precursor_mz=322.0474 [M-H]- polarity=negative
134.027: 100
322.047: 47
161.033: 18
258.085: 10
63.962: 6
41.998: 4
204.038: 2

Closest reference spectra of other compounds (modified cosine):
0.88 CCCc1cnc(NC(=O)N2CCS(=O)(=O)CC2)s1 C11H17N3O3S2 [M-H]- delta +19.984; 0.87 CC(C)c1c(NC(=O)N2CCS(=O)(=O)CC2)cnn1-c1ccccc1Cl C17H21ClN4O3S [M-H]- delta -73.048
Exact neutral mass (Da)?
323.0551
Formula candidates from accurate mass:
C10H14ClF4NO4 (-0.2 ppm), C11H12F3N3O3S (-1.5 ppm), C9H6F5N7O (-2.2 ppm), C8H13F4N3O4S (-5.0 ppm); 38 CHNOPSFCl formulas within 5 ppm
Give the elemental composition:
C11H12F3N3O3S
What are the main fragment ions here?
258.085 C11H11F3N3O-, 161.033 C6H4F3N2-, 63.962 O2S-, 41.998 CNO-
What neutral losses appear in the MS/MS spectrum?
O2S (sulfur dioxide) to 258.085
Key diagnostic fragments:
41.998 = cyanate
What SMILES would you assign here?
O=C(Nc1ccc(C(F)(F)F)nc1)N1CCS(=O)(=O)CC1
Name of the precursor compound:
1,1-dioxo-N-[6-(trifluoromethyl)pyridin-3-yl]-1lambda6-thiomorpholine-4-carboxamide
Which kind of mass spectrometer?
Orbitrap ID-X
Which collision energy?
20% (normalized)
